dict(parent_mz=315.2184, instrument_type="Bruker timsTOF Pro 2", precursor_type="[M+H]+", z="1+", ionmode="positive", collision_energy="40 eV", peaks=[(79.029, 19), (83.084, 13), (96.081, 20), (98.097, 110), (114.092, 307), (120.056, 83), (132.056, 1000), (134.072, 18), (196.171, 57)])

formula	C18H26N4O
groups	tertiary amine, piperidine, imidazole
smiles	n1ccn2c(CN3CCC(OC4CCCCC4)CC3)cnc2c1
